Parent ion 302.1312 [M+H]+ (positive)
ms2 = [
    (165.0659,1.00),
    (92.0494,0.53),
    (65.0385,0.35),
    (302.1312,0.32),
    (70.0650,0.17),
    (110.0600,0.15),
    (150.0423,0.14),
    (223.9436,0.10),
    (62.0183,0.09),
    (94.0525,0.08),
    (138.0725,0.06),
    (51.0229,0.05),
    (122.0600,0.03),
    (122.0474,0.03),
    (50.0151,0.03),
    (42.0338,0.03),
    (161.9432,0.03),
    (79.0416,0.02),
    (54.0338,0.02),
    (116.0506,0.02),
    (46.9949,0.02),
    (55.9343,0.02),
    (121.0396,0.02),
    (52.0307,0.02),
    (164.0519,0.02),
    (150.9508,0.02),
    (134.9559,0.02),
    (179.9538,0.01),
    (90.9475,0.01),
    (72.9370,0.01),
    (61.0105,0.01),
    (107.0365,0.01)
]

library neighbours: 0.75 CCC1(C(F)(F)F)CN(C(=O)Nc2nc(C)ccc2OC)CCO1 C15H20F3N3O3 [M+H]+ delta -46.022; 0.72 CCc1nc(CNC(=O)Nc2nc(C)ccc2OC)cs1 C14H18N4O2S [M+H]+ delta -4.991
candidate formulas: C13H17F2N3O3 (+0.4 ppm), C11H19F4N3S (+1.1 ppm), C14H21FNO3P (-1.3 ppm), C18H20ClNO (+1.9 ppm); 17 CHNOPSFCl formulas within 5 ppm
formula: C13H17F2N3O3
fragments: 165.0659 C8H9N2O2+, 150.0423 C7H6N2O2+, 110.0600 C6H8NO+, 92.0494 C6H6N+, 70.0650 C4H8N+
diagnostic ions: 70.0650 = pyrrolinium (proline/pyrrolidine immonium)
groups: methoxy; urea; pyridine; pyrrolidine
smiles: Cc1ccc(OC)c(NC(=O)N2CCC(OC(F)F)C2)n1
instrument: Orbitrap ID-X, MSn scans merged into one pseudo-MS2
collision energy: NCE 20/30/40/60 merged
